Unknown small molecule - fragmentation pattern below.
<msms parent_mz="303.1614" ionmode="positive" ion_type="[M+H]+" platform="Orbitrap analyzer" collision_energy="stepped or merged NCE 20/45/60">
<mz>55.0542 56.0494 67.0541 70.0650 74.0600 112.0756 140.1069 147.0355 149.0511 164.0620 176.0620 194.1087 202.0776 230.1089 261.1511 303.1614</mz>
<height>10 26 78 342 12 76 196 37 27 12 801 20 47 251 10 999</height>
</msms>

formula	C16H19FN4O
smiles	CC(=O)N(C)C1CCN(c2ncnc3cc(F)ccc23)CC1
